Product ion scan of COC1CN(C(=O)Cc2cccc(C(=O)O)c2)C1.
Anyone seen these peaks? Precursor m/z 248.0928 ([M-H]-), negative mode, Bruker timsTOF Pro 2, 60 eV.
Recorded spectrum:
strong (>30%): 117.0345 [C8H5O-]
medium (5-30%): 88.0320 [C7H4-] 90.0488 [C7H6-] 116.0505 [C8H6N-]
weak (<5%): 101.0395 [C8H5-] 142.0682 [C10H8N-] 143.0521 [C10H7O-]
CCS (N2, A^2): 162.5
